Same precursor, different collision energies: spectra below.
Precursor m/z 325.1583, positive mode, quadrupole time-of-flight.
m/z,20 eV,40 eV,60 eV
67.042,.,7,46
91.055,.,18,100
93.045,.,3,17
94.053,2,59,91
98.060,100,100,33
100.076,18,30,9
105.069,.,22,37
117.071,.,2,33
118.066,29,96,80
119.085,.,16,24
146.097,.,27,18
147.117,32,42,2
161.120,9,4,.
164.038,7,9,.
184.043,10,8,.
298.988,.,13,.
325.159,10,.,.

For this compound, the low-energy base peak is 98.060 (C5H8NO+) and the high-energy base peak is 91.055 (C7H7+).
Adduct	[M+H-NH3]+
Fragments	184.043 C8H10NO2S+, 147.117 C11H15+, 146.097 C10H12N+, 119.085 C9H11+, 118.066 C8H8N+, 117.071 C9H9+, 105.069 C8H9+, 100.076 C5H10NO+
Formula	C16H27N3O3S
Smiles	CC1CN(S(=O)(=O)NCC(N)c2ccc(C(C)C)cc2)CCO1
